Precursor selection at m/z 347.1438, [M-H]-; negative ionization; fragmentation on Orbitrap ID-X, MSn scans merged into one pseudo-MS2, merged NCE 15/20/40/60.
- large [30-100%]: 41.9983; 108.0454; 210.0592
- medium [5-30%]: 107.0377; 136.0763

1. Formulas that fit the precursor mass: C18H24N2O3S (+0.9 ppm), C18H22ClFN4 (-1.8 ppm), C13H19F3N6O2 (-3.1 ppm); 35 CHNOPSFCl formulas within 5 ppm
2. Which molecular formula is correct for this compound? C18H24N2O3S
3. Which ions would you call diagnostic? 41.9983 = cyanate
4. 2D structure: CCOc1ccccc1NC(=O)NCCC(CCO)c1cccs1
